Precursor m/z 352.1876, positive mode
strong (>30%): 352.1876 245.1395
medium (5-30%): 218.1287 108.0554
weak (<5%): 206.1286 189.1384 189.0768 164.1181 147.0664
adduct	[M+H]+
neutral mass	351.1808
candidate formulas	C18H21N7O (-1.2 ppm), C16H31FNO2PS (+1.7 ppm), C16H30ClNO5 (-2.6 ppm); 18 CHNOPSFCl formulas within 5 ppm
formula	C18H21N7O
smiles	O=C(CCNc1cnc2cnccn12)N1CCN(c2ccccn2)CC1
name	3-({IMIDAZO[1,2-A]PYRAZIN-3-YL}AMINO)-1-[4-(PYRIDIN-2-YL)PIPERAZIN-1-YL]PROPAN-1-ONE
instrument	Orbitrap ID-X
collision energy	20% (normalized)
